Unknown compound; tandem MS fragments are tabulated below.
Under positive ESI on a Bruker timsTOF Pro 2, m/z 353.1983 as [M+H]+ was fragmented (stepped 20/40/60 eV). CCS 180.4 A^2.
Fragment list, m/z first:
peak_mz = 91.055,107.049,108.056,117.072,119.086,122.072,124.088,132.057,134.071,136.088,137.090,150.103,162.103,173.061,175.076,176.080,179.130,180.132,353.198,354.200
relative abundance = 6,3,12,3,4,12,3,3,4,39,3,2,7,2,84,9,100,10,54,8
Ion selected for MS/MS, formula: C20H25N4O2+
Q: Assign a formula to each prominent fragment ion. 179.130 C9H15N4+, 175.076 C11H11O2+, 136.088 C7H10N3+, 122.072 C6H8N3+, 108.056 C5H6N3+
Which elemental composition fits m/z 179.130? C9H15N4+
Identify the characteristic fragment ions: 91.055 = benzyl/tropylium
Q: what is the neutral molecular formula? C20H24N4O2
Index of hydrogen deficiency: 11
Functional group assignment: amide, phenol, benzene ring
Putative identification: 2-[4-(pyridazin-3-yl)-1,4-diazepane-1-carbonyl]-5,6,7,8-tetrahydronaphthalen-1-ol
Report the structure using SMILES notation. c1(O)c(C(=O)N2CCCN(c3cccnn3)CC2)ccc2c1CCCC2
